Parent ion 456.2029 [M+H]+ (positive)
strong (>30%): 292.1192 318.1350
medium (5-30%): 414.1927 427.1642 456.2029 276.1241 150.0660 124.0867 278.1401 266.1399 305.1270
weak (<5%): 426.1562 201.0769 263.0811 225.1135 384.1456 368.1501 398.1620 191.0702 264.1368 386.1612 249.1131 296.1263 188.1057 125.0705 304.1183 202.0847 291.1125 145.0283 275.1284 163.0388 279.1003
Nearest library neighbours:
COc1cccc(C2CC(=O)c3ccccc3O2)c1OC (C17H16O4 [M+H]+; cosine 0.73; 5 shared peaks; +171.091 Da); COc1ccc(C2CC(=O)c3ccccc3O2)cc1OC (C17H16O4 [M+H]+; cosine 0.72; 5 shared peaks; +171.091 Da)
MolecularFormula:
C26H25N5O3
Does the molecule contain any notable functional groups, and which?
lactam, phenol, benzene ring, pyrazole, pyrimidine
Give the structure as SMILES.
Cc1cc(C)nc(-n2nc(-c3ccccc3)c3c2NC(=O)CC3c2ccc(O)c(OCC)c2)n1
Which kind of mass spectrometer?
Orbitrap ID-X
Energy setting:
NCE 45
